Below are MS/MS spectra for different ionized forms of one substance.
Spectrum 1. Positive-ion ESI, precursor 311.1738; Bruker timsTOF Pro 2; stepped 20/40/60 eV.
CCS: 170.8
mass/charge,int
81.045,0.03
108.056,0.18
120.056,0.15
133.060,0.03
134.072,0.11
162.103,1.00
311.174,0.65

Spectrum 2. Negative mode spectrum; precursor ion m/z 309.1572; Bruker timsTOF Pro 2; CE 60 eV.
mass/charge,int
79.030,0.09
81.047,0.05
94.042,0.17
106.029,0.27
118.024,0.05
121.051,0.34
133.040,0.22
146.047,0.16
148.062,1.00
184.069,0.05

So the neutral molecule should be 310.1665 from 311.1738 as [M+H]+; 310.1645 from 309.1572 as [M-H]-.
Molecular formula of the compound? C15H18N8
Fragmentation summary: from the [M+H]+ precursor, 162.103 C9H12N3+; 134.072 C7H8N3+; 120.056 C6H6N3+; 108.056 C5H6N3+; 81.045 C4H5N2+
SMILES: Cn1ncc2c(NCC3CCCN3c3cccnn3)ncnc21
What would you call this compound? 1-methyl-N-{[1-(pyridazin-3-yl)pyrrolidin-2-yl]methyl}-1H-pyrazolo[3,4-d]pyrimidin-4-amine
